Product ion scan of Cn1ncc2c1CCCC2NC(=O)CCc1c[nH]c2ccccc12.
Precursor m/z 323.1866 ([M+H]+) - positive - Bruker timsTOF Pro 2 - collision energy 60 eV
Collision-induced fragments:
ProductMz rel_int label
77.0388 15 C6H5+
93.0580 17 C6H7N+
94.0657 35 C6H8N+
108.0814 13 C7H10N+
119.0611 13 C7H7N2+
120.0684 14 C7H8N2+
130.0659 15 C9H8N+
135.0925 100 C8H11N2+
Collision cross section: 167.9
